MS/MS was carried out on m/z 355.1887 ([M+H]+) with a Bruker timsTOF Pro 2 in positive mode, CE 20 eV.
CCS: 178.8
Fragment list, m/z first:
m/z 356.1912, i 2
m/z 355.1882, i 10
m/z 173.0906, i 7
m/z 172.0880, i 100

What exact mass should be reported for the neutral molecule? 354.1804
What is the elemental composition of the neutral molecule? C18H22N6O2
Structural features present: tertiary amine; pyridine; morpholine; pyrazole
Connectivity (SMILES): Cc1noc(C2CN(Cc3cn(C)nc3-c3cccnc3)CC(C)O2)n1
